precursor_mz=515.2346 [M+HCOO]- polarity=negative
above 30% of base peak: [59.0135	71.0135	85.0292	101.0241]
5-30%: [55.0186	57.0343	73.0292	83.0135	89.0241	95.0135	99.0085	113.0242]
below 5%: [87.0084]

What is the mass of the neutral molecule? 470.2363
Formulas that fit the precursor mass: C20H38O12 (+0.1 ppm), C22H33ClF2N6O (-1.8 ppm), C15H32F2N10O3S (+3.5 ppm), C19H35N8O2PS (+4.8 ppm); 83 CHNOPSFCl formulas within 5 ppm
Give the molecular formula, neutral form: C20H38O12
Product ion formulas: 113.0242 C5H5O3-; 101.0241 C4H5O3-; 85.0292 C4H5O2-; 71.0135 C3H3O2-; 59.0135 C2H3O2-
Notable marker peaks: 113.0242 = hexuronic-acid or hexose ring fragment; 59.0135 = acetate or sugar cross-ring ion
Functional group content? alcohol, glycoside
SMILES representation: CC(C)CCC(O)CCOC1OC(CO)C(O)C(O)C1OC1OC(CO)C(O)C(O)C1O
Which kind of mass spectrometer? Orbitrap ID-X
Which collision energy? NCE 60%
